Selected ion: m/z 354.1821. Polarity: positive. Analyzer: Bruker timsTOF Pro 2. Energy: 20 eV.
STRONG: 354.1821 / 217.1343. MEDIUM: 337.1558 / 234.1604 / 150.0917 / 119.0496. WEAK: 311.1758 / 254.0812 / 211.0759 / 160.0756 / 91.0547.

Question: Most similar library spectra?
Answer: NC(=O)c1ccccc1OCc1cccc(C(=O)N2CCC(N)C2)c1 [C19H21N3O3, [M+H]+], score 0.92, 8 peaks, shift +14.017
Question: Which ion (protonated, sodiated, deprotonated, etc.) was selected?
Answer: [M+H]+
Question: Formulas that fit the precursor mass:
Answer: C20H23N3O3 (+2.5 ppm), C20H23F4N (-5.2 ppm), C15H23F4N3O2 (+6.2 ppm), C17H24F5NO (-8.4 ppm), C18H22F3N3O (+9.4 ppm); 45 CHNOPSFCl formulas within 10 ppm
Question: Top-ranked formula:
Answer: C20H23N3O3
Question: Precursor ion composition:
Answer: C20H24N3O3+
Question: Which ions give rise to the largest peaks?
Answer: 337.1558 C20H21N2O3+; 217.1343 C13H17N2O+; 150.0917 C9H12NO+; 119.0496 C8H7O+
Question: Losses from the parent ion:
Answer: H3N (ammonia) to 337.1558
Question: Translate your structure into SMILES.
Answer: C1CC(N(C)C(=O)c2cccc(COc3ccccc3C(N)=O)c2)CN1
